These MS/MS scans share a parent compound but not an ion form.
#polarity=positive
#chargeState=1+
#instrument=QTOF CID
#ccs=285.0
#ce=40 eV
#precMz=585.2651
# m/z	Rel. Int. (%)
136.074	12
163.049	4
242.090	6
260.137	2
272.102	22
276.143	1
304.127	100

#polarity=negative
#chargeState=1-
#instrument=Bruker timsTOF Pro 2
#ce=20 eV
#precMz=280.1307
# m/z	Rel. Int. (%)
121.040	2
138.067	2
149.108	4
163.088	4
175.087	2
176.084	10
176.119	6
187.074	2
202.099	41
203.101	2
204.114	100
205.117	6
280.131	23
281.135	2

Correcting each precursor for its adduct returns 281.1379 from 585.2651 as [2M+Na]+; 281.1380 from 280.1307 as [M-H]-.
Q: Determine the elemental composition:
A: C13H19N3O4
Q: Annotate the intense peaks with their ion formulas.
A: from the [M-H]- precursor, 204.114 C11H14N3O-; 202.099 C11H12N3O-; 176.119 C10H14N3-; 176.084 C9H10N3O-; 163.088 C9H11N2O-
Q: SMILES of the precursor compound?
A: COCC1(C(=O)O)CCCN1C(=O)c1cn(C)nc1C
